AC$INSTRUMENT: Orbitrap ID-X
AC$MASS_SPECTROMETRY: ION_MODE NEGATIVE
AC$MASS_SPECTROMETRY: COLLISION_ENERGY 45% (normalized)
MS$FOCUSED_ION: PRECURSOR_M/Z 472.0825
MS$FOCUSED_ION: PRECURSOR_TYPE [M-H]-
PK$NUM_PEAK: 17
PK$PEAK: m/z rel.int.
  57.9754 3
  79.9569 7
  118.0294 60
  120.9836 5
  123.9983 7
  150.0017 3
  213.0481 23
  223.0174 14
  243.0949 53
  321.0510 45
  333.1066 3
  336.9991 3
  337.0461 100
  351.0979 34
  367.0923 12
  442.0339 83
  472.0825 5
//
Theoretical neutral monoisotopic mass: 473.0902
Identify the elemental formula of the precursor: C22H22N3O3S3-
Peak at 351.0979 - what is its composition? C20H19N2S2-
Molecular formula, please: C22H23N3O3S3
Ring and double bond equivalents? 13
Classification: Benzene and substituted derivatives / Benzenesulfonamides
SMILES: CC(=O)NS(=O)(=O)c1ccc(N=c2ssc3c2-c2cc(C)ccc2N(C)C3(C)C)cc1
